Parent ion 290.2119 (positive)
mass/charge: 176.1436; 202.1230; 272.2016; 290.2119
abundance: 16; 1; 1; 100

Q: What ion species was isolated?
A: [M+H]+
Q: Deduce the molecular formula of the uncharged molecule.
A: C18H27NO2
Q: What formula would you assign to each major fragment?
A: 176.1436 C12H18N+
Q: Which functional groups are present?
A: amide, alcohol, benzene ring, piperidine
Q: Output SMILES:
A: CC(C)C(O)CC(=O)N1CCC(Cc2ccccc2)CC1
Q: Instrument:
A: Orbitrap ID-X
Q: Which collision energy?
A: 15% (normalized)
